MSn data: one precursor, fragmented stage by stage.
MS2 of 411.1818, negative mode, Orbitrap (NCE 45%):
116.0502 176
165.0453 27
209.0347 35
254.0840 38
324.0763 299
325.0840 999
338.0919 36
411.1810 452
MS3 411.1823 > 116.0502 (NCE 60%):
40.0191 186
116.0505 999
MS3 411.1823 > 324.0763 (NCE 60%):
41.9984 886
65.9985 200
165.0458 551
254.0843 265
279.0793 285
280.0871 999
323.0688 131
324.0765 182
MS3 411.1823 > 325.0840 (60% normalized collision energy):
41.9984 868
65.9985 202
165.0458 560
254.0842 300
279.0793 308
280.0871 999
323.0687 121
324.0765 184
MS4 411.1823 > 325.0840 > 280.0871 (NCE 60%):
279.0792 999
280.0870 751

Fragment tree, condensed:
C25H23N4O2- -(C17H17N3O2)-> C8H6N-
C25H23N4O2- -(C5H13N)-> C20H10N3O2-
C25H23N4O2- -(C5H12N)-> C20H11N3O2- -(CHO2)-> C19H10N3-
1. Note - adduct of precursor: [M-H]-
2. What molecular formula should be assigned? C25H24N4O2
3. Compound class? Indoles and derivatives / N-alkylindoles
4. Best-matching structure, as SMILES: CN(C)CCCn1cc(C2=C(c3c[nH]c4ccccc34)C(=O)NC2=O)c2ccccc21
5. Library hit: bisindolylmaleimide i
